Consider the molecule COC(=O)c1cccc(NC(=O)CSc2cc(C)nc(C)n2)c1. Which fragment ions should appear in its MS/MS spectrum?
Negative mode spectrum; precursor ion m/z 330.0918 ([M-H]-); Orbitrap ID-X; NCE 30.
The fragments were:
122.0717|4, 123.0557|7, 138.0249|4 <C6H6N2S->, 139.0327|37 <C6H7N2S->, 153.0483|28 <C7H9N2S->, 167.0163|10, 179.0273|2 <C8H7N2OS->, 207.0113|8 <C10H7O3S->, 256.1080|100, 330.0907|2 <C16H16N3O3S->
